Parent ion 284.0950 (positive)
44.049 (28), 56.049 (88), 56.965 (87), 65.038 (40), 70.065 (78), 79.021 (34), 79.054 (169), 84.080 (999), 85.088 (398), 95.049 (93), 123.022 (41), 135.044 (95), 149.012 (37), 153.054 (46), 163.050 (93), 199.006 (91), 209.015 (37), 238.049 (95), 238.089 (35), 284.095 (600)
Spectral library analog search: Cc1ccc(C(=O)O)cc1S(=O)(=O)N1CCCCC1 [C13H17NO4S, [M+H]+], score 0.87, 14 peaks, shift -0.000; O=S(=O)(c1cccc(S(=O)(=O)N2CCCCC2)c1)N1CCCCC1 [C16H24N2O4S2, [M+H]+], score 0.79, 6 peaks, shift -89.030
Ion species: [M+H]+
What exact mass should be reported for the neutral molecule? 283.0878
Candidate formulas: C16H14ClN3 (+0.3 ppm), C13H17NO4S (-0.4 ppm), C11H19F2NOS2 (+0.4 ppm), C11H11F2N5O2 (-1.3 ppm), C14H18FNS2 (+4.4 ppm); 13 CHNOPSFCl formulas within 5 ppm
Elemental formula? C13H17NO4S
Which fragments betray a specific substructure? 84.080 = tetrahydropyridinium (piperidine type)
Give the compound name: 2-methyl-5-(piperidin-1-ylsulfonyl)benzoic acid
Compound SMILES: c1cc(C)c(C(=O)O)cc1S(=O)(=O)N1CCCCC1
Which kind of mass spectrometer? Orbitrap ID-X
Which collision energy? merged NCE 20/30/60
